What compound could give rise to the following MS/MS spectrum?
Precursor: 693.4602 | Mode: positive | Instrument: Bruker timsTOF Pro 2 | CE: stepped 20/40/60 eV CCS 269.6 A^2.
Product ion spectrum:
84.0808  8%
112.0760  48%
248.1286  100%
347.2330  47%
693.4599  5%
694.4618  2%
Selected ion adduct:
[2M+H]+
Proposed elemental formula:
C20H30N2O3
SMILES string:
COc1cc(CNC2CCCCC2)ccc1OCC(=O)N1CCCC1
